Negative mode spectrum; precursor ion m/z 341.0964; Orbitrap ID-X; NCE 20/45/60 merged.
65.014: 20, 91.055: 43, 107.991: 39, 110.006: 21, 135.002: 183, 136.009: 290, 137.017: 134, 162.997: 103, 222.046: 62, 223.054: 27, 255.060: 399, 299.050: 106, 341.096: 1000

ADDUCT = [M-H]-
NEUTRAL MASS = 342.1038
FORMULA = C18H18N2O3S
FRAGMENTS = 137.017 C6H5N2S-; 136.009 C6H4N2S-; 135.002 C6H3N2S-
RDBE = 11
SMILES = CC1=C(C(=O)OCc2ccccc2)C(c2ccsc2)NC(=O)N1C
